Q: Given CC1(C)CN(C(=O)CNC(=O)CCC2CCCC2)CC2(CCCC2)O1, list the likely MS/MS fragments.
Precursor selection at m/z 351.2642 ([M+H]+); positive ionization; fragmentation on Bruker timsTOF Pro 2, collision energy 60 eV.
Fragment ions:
70.0647(3) [C4H8N+]
72.0806(38) [C4H10N+]
77.0385(18) [C6H5+]
79.0540(100) [C6H7+]
81.0698(61) [C6H9+]
84.0805(10) [C5H10N+]
91.0542(11) [C7H7+]
93.0700(5) [C7H9+]
96.0812(21) [C6H10N+]
97.1014(11) [C7H13+]
107.0856(34) [C8H11+]
125.0967(8) [C8H13O+]
129.1022(4) [C6H13N2O+]
152.1436(61) [C10H18N+]
182.1539(4) [C11H20NO+]
Ion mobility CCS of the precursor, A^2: 194.6
